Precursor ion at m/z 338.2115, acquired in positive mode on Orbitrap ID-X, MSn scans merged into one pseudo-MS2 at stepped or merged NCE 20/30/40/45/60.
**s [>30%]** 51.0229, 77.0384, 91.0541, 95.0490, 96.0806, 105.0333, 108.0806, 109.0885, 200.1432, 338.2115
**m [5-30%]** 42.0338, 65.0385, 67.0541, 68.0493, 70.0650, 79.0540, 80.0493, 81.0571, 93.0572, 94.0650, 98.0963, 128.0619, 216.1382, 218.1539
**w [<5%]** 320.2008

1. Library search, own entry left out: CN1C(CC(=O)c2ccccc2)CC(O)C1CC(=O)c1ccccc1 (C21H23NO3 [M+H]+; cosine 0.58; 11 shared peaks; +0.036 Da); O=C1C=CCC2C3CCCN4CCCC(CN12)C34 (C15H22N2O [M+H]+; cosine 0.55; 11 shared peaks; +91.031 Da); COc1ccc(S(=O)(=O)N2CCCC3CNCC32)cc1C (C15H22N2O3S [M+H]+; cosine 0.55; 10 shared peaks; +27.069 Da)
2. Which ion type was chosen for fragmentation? [M+H]+
3. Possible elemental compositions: C22H27NO2 (+0.1 ppm), C13H29FN5O2P (-0.2 ppm), C17H28ClN5 (+2.7 ppm); 12 CHNOPSFCl formulas within 5 ppm
4. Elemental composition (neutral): C22H27NO2
5. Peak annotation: 200.1432 C14H18N+, 96.0806 C6H10N+, 91.0541 C7H7+
6. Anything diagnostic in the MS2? 105.0333 = benzoyl; 91.0541 = benzyl/tropylium; 77.0384 = phenyl
7. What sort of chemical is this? Organic oxygen compounds > Organooxygen compounds > Carbonyl compounds
8. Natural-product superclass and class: Alkaloids > Lysine alkaloids
9. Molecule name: lobeline
10. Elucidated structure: CN1C(CC(=O)c2ccccc2)CCCC1CC(O)c1ccccc1
